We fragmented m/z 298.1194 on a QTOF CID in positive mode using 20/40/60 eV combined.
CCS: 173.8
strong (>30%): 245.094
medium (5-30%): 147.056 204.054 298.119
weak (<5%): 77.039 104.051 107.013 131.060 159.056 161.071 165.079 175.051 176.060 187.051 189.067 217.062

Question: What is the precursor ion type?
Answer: [M+H]+
Question: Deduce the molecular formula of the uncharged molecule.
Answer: C16H15N3O3
Question: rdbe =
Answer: 11
Question: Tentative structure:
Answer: c1cc2c(cc1-c1ccc(=O)n(CCC#N)n1)OCCCO2
Question: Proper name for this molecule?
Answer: 3-[3-(3,4-dihydro-2H-1,5-benzodioxepin-7-yl)-6-oxo-1,6-dihydropyridazin-1-yl]propanenitrile
